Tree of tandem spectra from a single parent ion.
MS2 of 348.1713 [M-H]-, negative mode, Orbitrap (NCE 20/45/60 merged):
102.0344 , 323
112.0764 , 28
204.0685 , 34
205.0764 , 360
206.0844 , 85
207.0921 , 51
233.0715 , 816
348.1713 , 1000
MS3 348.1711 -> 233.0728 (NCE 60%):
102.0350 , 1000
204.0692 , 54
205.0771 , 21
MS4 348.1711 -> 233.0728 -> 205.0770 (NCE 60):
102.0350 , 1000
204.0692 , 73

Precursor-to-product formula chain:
C21H22N3O2- -(C6H13NO)-> C15H9N2O- -(CO)-> C14H9N2-
Formula: C21H23N3O2
Compound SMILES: CC1CCC(O)CN1C(=O)Nc1c(-c2ccccc2)[nH]c2ccccc12
